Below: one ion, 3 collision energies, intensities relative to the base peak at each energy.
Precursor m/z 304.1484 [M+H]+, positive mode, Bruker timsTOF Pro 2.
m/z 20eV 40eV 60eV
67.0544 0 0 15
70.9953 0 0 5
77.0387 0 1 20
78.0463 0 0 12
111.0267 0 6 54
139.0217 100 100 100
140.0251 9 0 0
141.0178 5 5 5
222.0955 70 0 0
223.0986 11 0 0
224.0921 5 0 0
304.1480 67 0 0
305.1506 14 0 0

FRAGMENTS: 139.0217 C7H7OS+, 111.0267 C6H7S+, 67.0544 C5H7+
FORMULA: C16H21N3OS
SMILES: Cc1cc(C(=O)N2CCCC(n3ccnc3C)C2)c(C)s1
